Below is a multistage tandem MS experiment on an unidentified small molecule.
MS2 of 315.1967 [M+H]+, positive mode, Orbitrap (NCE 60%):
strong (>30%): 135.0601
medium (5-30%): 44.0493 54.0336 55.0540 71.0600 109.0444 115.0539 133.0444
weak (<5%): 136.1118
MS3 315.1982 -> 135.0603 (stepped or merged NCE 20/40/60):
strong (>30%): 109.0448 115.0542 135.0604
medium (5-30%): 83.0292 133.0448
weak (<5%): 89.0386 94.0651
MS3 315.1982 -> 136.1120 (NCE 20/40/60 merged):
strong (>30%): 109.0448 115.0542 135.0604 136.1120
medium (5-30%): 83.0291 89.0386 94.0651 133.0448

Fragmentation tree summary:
C18H24FN4+ -(C9H16N4)-> C9H8F+
Empirical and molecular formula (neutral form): C18H23FN4
SMILES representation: Fc1cccc2c1CCC2n1cc(CNC2CCCCC2)nn1
